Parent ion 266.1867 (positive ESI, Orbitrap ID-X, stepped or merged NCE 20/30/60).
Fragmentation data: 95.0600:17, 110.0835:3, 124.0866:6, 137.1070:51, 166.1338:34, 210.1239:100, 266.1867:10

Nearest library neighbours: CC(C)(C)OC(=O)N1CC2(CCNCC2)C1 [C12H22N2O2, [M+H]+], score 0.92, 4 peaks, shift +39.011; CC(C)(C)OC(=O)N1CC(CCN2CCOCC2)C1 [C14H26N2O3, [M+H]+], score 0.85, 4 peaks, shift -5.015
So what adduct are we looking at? [M+H]+
Exact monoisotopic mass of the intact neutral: 265.1790
Based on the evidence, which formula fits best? C14H23N3O2
Which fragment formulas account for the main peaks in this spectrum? 210.1239 C10H16N3O2+; 166.1338 C9H16N3+; 137.1070 C8H13N2+; 124.0866 C6H10N3+; 95.0600 C5H7N2+
Q: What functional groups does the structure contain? carbamate; pyrazole
Structure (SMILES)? CC(C)c1n[nH]c2c1CN(C(=O)OC(C)(C)C)CC2
